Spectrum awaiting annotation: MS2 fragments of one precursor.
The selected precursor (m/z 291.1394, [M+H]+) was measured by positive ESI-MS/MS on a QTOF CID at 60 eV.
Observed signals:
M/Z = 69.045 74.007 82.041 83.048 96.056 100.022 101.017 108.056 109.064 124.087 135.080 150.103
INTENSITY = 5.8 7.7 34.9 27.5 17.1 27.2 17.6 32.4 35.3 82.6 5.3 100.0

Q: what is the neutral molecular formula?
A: C13H18N6S
Q: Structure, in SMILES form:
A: n1c(C2CC2)nsc1NC(C)c1nnc2n1CCCC2
Q: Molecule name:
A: 3-cyclopropyl-N-(1-{5H,6H,7H,8H-[1,2,4]triazolo[4,3-a]pyridin-3-yl}ethyl)-1,2,4-thiadiazol-5-amine
